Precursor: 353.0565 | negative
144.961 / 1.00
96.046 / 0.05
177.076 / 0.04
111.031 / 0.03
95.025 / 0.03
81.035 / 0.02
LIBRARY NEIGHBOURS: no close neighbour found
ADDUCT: [M-H]-
FORMULA: C15H16Cl2N4O2
FRAGMENTS: 144.961 C6H3Cl2-; 111.031 C3H3N4O-; 96.046 C5H6NO-
SMILES: O=C(c1c[nH]nn1)N1CCC(OCc2ccc(Cl)c(Cl)c2)CC1
INSTRUMENT: Bruker timsTOF Pro 2
COLLISION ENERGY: 60 eV
CCS: 193.5
